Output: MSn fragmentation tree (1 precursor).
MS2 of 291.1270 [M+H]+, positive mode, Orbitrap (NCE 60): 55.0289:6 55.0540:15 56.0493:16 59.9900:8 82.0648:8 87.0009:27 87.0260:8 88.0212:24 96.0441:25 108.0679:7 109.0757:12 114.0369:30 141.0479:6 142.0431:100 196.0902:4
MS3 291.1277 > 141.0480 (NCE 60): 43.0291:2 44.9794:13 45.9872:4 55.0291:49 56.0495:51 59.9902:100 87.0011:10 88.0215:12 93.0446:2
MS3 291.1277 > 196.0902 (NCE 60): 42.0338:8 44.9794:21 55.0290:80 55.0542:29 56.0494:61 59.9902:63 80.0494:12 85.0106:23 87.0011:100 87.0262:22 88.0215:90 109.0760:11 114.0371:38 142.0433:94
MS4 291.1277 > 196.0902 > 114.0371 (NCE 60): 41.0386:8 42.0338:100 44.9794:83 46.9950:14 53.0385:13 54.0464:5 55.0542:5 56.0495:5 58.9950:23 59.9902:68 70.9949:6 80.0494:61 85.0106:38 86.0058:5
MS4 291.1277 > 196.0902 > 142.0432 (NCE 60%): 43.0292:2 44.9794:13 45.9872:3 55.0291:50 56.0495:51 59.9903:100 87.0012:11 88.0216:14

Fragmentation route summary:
C14H19N4OS+ -(C8H10N2O)-> C6H9N2S+
C14H19N4OS+ -(C5H5NO)-> C9H14N3S+ -(C4H6)-> C5H8N3S+
Which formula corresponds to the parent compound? C14H18N4OS
SMILES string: CCc1nsc(N2CCC(Oc3ccccn3)CC2)n1
